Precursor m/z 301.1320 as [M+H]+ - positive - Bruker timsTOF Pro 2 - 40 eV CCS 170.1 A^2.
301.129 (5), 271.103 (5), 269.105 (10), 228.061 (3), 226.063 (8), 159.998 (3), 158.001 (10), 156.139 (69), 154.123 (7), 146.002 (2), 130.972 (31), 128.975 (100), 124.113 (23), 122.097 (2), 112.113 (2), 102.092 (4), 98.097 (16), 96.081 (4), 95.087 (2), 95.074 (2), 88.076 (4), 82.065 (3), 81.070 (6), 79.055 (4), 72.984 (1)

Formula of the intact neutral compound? C14H21ClN2O3
Peak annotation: 269.105 C13H18ClN2O2+, 226.063 C11H13ClNO2+, 158.001 C6H5ClNO2+, 156.139 C9H18NO+, 154.123 C9H16NO+, 128.975 C5H2ClO2+, 124.113 C8H14N+, 98.097 C6H12N+
Characteristic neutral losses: CH4O (methanol) to 269.105
Annotated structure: o1c(Cl)ccc1C(=O)NCC1CCN(CCOC)CC1
